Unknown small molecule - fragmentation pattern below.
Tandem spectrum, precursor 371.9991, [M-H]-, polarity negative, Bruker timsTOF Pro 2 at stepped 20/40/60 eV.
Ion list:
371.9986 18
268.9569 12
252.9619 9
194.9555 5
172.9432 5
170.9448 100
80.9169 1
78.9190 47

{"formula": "C16H12BrN3O3", "smiles": "O=C(COc1ccc(Br)cc1)Nc1nonc1-c1ccccc1"}
